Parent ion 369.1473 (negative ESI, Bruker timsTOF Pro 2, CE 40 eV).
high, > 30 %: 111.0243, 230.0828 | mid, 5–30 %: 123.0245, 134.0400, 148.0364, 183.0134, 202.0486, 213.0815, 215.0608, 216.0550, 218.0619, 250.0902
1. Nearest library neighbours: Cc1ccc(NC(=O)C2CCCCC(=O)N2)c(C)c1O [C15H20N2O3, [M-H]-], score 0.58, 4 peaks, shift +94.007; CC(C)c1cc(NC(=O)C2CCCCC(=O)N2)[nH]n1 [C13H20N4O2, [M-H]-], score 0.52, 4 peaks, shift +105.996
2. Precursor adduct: [M+HCOO]-
3. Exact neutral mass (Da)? 324.1485
4. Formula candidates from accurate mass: C16H21FN2O4 (+1.7 ppm), C17H22F2N2S (+5.9 ppm), C14H21ClN6O (+7.9 ppm), C14H20F4N2O2 (+9.3 ppm); 40 CHNOPSFCl formulas within 10 ppm
5. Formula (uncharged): C16H21FN2O4
6. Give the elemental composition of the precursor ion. C17H22FN2O6-
7. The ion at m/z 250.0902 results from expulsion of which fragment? C4H9NO3
8. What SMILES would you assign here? CNC(=O)CC1(O)CCCN(C(=O)c2c(F)cccc2OC)C1
9. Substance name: 2-[1-(2-fluoro-6-methoxybenzoyl)-3-hydroxypiperidin-3-yl]-N-methylacetamide
